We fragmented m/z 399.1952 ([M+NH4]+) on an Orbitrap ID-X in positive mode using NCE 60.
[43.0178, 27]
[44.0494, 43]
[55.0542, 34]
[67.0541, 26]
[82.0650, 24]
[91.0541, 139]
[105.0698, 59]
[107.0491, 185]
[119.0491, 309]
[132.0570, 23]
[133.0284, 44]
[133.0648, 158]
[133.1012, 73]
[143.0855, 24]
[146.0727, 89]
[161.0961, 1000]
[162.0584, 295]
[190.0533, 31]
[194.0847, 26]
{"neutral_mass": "381.1610", "formula": "C19H27NO5S", "precursor_ion": "C19H31N2O5S+", "fragments": "162.0584 C6H12NO2S+; 161.0961 C11H13O+; 119.0491 C8H7O+", "rdbe": "7", "smiles": "O1c2ccccc2C(C(=O)N(CCOC)C2CCS(=O)(=O)C2)CC1(C)C"}
